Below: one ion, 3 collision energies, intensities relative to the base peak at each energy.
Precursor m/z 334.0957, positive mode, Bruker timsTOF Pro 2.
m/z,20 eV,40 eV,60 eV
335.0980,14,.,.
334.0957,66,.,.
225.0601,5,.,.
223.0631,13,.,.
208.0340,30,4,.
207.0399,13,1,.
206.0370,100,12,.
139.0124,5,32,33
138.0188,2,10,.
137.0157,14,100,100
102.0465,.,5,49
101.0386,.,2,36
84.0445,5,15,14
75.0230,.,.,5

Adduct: [M+H]+
Fragments: 223.0631 C11H12ClN2O+; 206.0370 C11H9ClNO+; 84.0445 C4H6NO+
Formula: C16H16ClN3O3
Smiles: Cc1nc(CNC(=O)C2CCC(=O)N2)oc1-c1ccc(Cl)cc1
